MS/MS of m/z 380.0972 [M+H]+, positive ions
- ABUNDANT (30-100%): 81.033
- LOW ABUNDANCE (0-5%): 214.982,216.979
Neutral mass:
379.0895
Provide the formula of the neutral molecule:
C17H22BrN3O2
Groups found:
amide; furan; pyrazole; aryl bromide
Top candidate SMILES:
C(c1ccco1)N(C(=O)c1[nH]nc(C(C)C)c1Br)C1CCCC1
MS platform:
Bruker timsTOF Pro 2
CE:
40 eV
Collision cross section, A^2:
181.2
